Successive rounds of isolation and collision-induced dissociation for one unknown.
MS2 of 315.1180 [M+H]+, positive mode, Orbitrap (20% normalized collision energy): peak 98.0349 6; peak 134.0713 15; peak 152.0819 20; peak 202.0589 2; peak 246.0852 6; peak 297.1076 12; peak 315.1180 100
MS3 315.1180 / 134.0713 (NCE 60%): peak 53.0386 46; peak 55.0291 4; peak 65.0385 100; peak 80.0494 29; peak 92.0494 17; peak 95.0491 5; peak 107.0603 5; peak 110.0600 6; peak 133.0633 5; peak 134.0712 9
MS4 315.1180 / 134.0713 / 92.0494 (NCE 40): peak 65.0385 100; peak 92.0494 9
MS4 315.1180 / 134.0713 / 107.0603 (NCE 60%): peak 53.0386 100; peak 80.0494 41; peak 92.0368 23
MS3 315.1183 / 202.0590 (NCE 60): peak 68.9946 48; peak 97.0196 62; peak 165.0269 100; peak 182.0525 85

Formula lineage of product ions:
C12H14F3N6O+, minus C5H6F3N3O gives C7H8N3+, minus CH2N2 gives C6H6N+
C12H14F3N6O+, minus C5H6F3N3O gives C7H8N3+, minus CHN gives C6H7N2+
C12H14F3N6O+, minus C4H7N3O gives C8H7F3N3+
Formula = C12H13F3N6O
Smiles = FC(F)(F)c1ccnc(NCC2CCC(c3ncn[nH]3)O2)n1
